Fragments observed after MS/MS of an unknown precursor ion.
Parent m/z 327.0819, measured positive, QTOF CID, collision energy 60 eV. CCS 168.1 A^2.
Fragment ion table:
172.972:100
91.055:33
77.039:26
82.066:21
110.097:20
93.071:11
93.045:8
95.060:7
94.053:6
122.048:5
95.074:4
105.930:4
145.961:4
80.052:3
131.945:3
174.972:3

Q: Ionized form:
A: [M+H]+
Q: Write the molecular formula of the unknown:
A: C13H19BrN4O
Q: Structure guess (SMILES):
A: Cn1ncc(Br)c1CC(=O)NC1CC(N)C12CCC2
